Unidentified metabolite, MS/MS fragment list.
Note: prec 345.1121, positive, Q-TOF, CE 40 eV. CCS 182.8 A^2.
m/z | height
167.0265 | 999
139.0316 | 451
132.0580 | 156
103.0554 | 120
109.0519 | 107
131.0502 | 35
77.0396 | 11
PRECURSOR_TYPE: [M+H]+. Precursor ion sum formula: C17H18ClN4O2+. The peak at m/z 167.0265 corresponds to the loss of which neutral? C8H10N4O. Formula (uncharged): C17H17ClN4O2. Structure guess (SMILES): CC(C)n1cc(C#N)c(NC(=O)C2CCOc3ccc(Cl)cc32)n1.
